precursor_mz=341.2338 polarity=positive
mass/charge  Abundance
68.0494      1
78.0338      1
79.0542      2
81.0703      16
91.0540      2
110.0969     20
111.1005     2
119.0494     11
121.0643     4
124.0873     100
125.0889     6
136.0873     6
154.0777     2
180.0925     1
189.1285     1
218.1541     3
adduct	[M+H]+
formula	C20H28N4O
groups	secondary amine; benzene ring
smiles	Cc1cccc(OC2CCCCC2NCc2nnc(C3CC3)n2C)c1
name	N-[(5-cyclopropyl-4-methyl-4H-1,2,4-triazol-3-yl)methyl]-2-(3-methylphenoxy)cyclohexan-1-amine
instrument	Bruker timsTOF Pro 2
collision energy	40 eV
ccs	267.3
